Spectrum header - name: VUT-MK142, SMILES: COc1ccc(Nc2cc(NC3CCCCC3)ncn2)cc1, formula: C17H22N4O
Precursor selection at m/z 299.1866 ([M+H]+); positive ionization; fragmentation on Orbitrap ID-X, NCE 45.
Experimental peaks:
217.1089	100	C11H13N4O+
173.0713	50
45.0448	20
55.0543	16	C4H7+
299.1875	14	C17H23N4O+
83.0856	6	C6H11+
202.0853	4	C10H10N4O+
190.0979	4
